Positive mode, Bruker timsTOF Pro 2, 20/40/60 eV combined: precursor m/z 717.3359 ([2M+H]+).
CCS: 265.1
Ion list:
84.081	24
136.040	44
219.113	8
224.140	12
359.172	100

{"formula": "C18H22N4O4", "fragments": "359.172 C18H23N4O4+, 224.140 C11H18N3O2+, 219.113 C12H15N2O2+, 136.040 C7H6NO2+, 84.081 C5H10N+", "smiles": "Cc1nc(O)ccc1C(=O)N1CCCCC1c1nnc(C2CCCO2)o1"}
